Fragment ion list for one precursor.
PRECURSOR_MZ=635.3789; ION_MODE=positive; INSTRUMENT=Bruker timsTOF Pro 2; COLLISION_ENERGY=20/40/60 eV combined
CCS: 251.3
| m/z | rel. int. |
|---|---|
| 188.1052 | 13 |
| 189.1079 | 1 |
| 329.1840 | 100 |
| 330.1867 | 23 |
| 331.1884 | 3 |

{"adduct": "[2M+Na]+", "formula": "C17H26N2O3", "smiles": "Cc1ccc(CN(CCO)C(=O)NC(C)C2CCOC2)cc1"}
